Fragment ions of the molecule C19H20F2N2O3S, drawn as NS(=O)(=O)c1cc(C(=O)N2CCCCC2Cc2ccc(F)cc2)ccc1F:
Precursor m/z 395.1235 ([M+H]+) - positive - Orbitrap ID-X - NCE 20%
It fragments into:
30-100%: 395.1233 [C19H21F2N2O3S+]; 201.9969 [C7H5FNO3S+]
5-30%: 109.0447 [C7H6F+]
0-5%: 231.0232 [C8H8FN2O3S+]; 219.0234 [C7H8FN2O3S+]; 177.1075 [C12H14F+]; 135.0602 [C9H8F+]
